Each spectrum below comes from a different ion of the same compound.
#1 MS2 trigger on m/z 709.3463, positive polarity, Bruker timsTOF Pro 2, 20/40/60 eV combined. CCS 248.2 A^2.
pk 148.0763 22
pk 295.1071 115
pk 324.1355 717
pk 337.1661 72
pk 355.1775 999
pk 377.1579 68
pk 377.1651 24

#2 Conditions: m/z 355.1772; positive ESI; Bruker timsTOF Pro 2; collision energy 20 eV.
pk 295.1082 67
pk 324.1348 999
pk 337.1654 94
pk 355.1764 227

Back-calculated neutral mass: 354.1695 from 709.3463 as [2M+H]+; 354.1699 from 355.1772 as [M+H]+.
- Give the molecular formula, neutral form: C19H22N4O3
- Main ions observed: from the [M+H]+ precursor, 337.1654 C19H21N4O2+; 324.1348 C18H18N3O3+; 295.1082 C17H15N2O3+
- Elucidated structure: CNC(=O)c1ccc(CNC(=O)NCc2ccc(C(=O)NC)cc2)cc1
- Name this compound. N-methyl-4-{[({[4-(methylcarbamoyl)phenyl]methyl}carbamoyl)amino]methyl}benzamide
